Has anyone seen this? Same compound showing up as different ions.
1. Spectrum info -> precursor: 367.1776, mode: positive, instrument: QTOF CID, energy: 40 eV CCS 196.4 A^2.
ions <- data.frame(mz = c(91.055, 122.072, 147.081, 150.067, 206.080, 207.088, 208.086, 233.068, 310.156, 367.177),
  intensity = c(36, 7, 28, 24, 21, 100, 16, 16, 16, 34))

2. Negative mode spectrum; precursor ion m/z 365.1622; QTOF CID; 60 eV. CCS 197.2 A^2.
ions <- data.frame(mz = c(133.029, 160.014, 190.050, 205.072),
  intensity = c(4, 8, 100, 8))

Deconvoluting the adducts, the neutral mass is 366.1703 from 367.1776 as [M+H]+, 366.1695 from 365.1622 as [M-H]-.
Anyone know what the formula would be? C20H22N4O3
Q: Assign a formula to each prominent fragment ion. from the [M+H]+ precursor, 233.068 C10H9N4O3+, 207.088 C9H11N4O2+, 150.067 C7H8N3O+, 147.081 C10H11O+, 91.055 C7H7+
Q: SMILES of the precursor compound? CCCC(C(=O)Nc1cnc2c(c1)c(=O)n(C)c(=O)n2C)c1ccccc1
Library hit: N-{1,3-dimethyl-2,4-dioxo-1H,2H,3H,4H-pyrido[2,3-d]pyrimidin-6-yl}-2-phenylpentanamide
